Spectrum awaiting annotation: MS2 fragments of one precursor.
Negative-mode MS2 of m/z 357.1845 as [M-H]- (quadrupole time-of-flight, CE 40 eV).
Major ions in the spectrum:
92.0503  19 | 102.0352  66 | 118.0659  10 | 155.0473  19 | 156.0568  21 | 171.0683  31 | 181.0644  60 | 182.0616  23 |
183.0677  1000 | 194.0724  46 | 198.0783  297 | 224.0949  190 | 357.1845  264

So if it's [M-H]-, the molecule itself is 357.1845 + 1.0073 = 358.1918 Da.
Mass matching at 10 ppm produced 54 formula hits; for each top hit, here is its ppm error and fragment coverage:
C18H23FN6O +0.1 ppm, 99%
C17H30N2O4S -2.4 ppm, 99%
C21H22N6 +3.3 ppm, 99%
C17H27FN2O5 +3.8 ppm, 99%
C18H26N6S -6.1 ppm, 99%
Rather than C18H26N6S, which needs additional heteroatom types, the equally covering C21H22N6 is selected (+3.3 ppm, RDBE 14).
Product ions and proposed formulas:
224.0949 C12H10N5-, loss of C9H11N
198.0783 C10H8N5-, loss of C11H13N
183.0677 C10H7N4-, loss of C11H14N2
171.0683 C9H7N4-, loss of C12H14N2
102.0352 C7H4N-, loss of C14H17N5
The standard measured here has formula C21H22N6 and structure Cc1nnc2c3ccccc3c(NC3CCN(c4ccccc4)CC3)nn12.
